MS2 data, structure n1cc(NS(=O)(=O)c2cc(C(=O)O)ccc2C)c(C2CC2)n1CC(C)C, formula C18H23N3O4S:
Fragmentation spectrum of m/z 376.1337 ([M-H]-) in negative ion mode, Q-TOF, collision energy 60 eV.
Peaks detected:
above 30% of base peak: m/z 121.0643 [C8H9O-]
5-30%: m/z 63.9631 [O2S-] 90.0478 [C7H6-] 91.0555 [C7H7-] 155.0175 [C7H7O2S-] 178.1355 [C10H16N3-]
below 5%: m/z 106.0413 134.0369
Ion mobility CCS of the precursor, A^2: 183.2
